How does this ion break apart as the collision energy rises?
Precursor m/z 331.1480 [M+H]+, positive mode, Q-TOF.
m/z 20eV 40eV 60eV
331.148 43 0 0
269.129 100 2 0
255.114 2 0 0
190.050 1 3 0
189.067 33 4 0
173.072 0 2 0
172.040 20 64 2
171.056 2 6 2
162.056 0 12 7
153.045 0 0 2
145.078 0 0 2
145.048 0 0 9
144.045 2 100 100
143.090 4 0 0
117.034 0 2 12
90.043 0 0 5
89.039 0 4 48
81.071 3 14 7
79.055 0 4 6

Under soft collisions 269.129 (C16H17N2O2+) leads; under hard collisions 144.045 (C9H6NO+) leads.
Can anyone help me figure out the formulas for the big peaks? 269.129 C16H17N2O2+; 189.067 C10H9N2O2+; 172.040 C10H6NO2+; 144.045 C9H6NO+; 81.071 C6H9+. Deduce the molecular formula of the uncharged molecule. C18H22N2O2S. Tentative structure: c1(=O)[nH]c(C(=O)NC2CCCC(SCC)C2)cc2ccccc12.
